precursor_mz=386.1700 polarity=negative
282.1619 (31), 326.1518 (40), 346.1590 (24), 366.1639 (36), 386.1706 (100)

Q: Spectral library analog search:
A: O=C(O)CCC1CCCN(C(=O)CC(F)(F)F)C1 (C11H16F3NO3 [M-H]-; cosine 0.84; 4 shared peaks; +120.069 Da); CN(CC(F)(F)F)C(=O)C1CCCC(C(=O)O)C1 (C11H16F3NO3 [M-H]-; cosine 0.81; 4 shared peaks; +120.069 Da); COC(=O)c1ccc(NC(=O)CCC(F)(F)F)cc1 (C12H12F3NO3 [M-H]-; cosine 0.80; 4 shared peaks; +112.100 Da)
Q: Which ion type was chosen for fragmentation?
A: [M-H]-
Q: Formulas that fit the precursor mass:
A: C18H24F3N3O3 (+0.8 ppm), C13H27F2N5O4S (+5.4 ppm), C17H26FN3O6 (-8.5 ppm); 80 CHNOPSFCl formulas within 10 ppm
Q: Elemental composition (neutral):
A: C18H24F3N3O3
Q: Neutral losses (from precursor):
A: FH (hydrogen fluoride) to 366.1639
Q: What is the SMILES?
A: Cc1nn(CC(F)(F)F)c(C)c1C(C)C(=O)NC1CC2CC(C(=O)O)CC21
Q: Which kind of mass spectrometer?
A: Bruker timsTOF Pro 2
Q: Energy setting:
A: 20 eV
Q: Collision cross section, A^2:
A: 185.6
